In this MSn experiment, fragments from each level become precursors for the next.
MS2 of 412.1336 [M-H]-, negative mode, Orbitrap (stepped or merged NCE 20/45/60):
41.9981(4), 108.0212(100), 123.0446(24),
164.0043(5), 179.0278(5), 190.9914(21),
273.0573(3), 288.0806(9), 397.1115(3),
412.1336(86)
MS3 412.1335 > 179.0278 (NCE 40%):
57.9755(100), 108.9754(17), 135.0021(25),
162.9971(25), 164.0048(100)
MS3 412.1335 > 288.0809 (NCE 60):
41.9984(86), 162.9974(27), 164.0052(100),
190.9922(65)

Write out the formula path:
C21H22N3O4S- -(C13H15NO3)-> C8H7N2OS-
C21H22N3O4S- -(C7H8O2)-> C14H14N3O2S-
Molecular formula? C21H23N3O4S
Identify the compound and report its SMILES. COc1ccc(OC2CCN(C(=O)Nc3nc4c(OC)cccc4s3)CC2)cc1
